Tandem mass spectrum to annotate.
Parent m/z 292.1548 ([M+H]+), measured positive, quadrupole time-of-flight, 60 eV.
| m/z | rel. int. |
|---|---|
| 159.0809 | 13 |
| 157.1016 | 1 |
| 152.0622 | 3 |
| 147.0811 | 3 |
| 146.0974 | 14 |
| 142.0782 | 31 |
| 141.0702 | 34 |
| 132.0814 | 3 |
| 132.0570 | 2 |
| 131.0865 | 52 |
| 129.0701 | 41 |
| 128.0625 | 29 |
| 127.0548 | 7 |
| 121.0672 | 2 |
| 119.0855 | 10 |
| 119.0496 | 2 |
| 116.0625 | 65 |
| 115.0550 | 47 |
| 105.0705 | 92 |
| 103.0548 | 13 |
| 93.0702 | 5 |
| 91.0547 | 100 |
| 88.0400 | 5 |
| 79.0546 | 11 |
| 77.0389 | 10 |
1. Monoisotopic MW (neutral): 291.1471
2. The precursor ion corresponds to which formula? C16H22NO4+
3. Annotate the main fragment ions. 131.0865 C10H11+, 116.0625 C9H8+, 115.0550 C9H7+, 105.0705 C8H9+, 91.0547 C7H7+
4. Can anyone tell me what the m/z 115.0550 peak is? C9H7+
5. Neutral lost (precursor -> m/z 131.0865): C6H11NO4
6. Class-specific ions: 91.0547 = benzyl/tropylium
7. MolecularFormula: C16H21NO4
8. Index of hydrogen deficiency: 7
9. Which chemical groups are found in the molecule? carboxylic acid, amide, benzene ring
10. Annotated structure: Cc1ccc(C2OCCCC2C(=O)N(C)CC(=O)O)cc1
